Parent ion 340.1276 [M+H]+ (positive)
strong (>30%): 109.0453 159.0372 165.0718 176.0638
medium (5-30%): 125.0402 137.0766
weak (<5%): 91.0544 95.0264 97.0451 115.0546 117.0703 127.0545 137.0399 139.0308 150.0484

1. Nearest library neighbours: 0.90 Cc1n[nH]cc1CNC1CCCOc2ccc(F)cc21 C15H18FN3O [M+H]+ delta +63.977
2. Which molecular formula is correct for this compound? C16H16F3N3O2
3. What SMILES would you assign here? O=C(NC1CCCOc2cc(F)ccc21)c1ccn(CC(F)F)n1
4. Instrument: Bruker timsTOF Pro 2
5. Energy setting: stepped 20/40/60 eV
6. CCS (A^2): 176.9
